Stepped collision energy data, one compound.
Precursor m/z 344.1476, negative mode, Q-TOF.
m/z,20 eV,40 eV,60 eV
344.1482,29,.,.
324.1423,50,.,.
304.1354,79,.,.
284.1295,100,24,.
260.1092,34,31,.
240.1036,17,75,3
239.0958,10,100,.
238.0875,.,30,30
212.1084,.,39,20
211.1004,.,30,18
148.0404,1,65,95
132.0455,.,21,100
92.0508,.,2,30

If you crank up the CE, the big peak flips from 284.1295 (C17H18NO3-) to 132.0455 (C8H6NO-).
Precursor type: [M-H]-. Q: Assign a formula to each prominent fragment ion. 324.1423 C17H20F2NO3-, 304.1354 C17H19FNO3-, 284.1295 C17H18NO3-, 260.1092 C15H15FNO2-, 240.1036 C15H14NO2-, 212.1084 C14H14NO-, 211.1004 C14H13NO-, 148.0404 C8H6NO2-. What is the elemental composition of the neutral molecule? C17H22F3NO3. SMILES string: Cc1cc(NC(=O)C2CCCCC2C(F)(F)F)ccc1OCCO.
